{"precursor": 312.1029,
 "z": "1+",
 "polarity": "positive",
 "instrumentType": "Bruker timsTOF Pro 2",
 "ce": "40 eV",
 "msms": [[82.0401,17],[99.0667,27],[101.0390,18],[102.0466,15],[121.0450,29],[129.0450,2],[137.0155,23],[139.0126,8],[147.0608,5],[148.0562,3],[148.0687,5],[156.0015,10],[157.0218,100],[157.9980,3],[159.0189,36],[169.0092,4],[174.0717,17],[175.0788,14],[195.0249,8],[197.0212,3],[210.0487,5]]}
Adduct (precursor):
[M+H]+
Exact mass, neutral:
311.0949
Formula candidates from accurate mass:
C13H15ClFN5O (+2.3 ppm), C9H17N3O9 (-2.8 ppm), C12H16F3NO5 (-7.8 ppm); 47 CHNOPSFCl formulas within 10 ppm
Chemical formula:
C13H15ClFN5O
State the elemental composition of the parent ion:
C13H16ClFN5O+
2D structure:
CNC(=O)NCc1cn(C(C)c2cccc(Cl)c2F)nn1
